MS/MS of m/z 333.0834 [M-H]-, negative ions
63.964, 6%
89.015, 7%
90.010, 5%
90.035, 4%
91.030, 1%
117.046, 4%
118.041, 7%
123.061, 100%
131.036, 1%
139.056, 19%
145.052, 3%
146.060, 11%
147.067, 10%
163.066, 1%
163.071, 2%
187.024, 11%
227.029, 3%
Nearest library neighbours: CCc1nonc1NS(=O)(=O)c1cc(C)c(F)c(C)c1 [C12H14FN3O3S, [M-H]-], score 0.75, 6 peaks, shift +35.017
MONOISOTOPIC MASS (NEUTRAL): 334.0900
What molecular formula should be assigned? C15H15FN4O2S
Exercise: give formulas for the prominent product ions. 187.024 C8H8FO2S-, 147.067 C7H7N4-, 123.061 C8H8F-, 118.041 C6H4N3-, 90.035 C6H4N-, 90.010 C4N3-, 89.015 C5HN2-, 63.964 O2S-
Identify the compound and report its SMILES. Cc1cc(S(=O)(=O)Nc2[nH]nc(C3CC3)c2C#N)cc(C)c1F
Best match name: N-(4-cyano-3-cyclopropyl-1H-pyrazol-5-yl)-4-fluoro-3,5-dimethylbenzene-1-sulfonamide
Which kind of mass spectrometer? Bruker timsTOF Pro 2
Which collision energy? 60 eV
CCS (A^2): 178.2
